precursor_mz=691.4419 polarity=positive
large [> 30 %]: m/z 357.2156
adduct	[2M+Na]+
formula	C19H30N2O3
fragments	357.2156 C19H30N2NaO3+
instrument	Bruker timsTOF Pro 2
collision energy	40 eV
ccs	263.8
